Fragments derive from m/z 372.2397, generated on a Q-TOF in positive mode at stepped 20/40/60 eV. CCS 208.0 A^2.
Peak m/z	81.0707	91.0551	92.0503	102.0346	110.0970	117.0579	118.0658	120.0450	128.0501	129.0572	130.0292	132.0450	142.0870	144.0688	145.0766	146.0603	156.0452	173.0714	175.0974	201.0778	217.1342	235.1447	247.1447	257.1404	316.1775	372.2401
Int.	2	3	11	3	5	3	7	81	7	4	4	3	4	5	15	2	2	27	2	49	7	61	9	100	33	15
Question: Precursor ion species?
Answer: [M+H]+
Question: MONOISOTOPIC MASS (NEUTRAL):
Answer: 371.2321
Question: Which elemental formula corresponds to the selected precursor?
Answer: C20H30N5O2+
Question: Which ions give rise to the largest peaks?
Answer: 257.1404 C14H17N4O+, 235.1447 C13H19N2O2+, 120.0450 C7H6NO+
Question: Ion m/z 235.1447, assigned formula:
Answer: C13H19N2O2+
Question: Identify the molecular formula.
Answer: C20H29N5O2
Question: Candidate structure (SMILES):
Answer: CC(C)(C)n1cc(CNc2ccc(C(=O)N3CCC(CO)CC3)cc2)nn1
